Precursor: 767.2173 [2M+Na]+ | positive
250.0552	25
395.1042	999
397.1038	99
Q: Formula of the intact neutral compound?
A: C19H20N2O4S
Q: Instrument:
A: Bruker timsTOF Pro 2
Q: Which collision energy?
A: 40 eV
Q: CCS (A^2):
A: 266.6
